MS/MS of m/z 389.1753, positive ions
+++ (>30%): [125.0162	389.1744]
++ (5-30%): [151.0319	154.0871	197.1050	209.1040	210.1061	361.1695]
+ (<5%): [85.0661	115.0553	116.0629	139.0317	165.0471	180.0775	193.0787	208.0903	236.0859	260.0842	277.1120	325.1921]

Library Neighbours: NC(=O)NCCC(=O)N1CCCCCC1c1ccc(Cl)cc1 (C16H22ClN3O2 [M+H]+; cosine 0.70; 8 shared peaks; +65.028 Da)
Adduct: [M+H]+
Neutral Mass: 388.1666
Formula: C20H25ClN4O2
Groups: amide; benzene ring; pyrrolidine; aryl chloride
Smiles: CC1(Cc2ccccc2Cl)CCCN1C(=O)c1cn(C2CCOCC2)nn1
Name: 4-{2-[(2-chlorophenyl)methyl]-2-methylpyrrolidine-1-carbonyl}-1-(oxan-4-yl)-1H-1,2,3-triazole
Instrument: Bruker timsTOF Pro 2
Collision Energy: 20/40/60 eV combined
Ccs: 192.4
